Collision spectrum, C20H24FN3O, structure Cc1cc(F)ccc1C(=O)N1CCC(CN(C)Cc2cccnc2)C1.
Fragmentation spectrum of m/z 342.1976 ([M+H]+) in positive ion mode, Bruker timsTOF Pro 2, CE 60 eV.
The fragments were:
65.039, 2 [C5H5+] / 83.029, 16 / 92.050, 10 [C6H6N+] / 94.066, 11 [C6H8N+] / 109.045, 100 [C7H6F+] / 137.040, 51 [C8H6FO+]
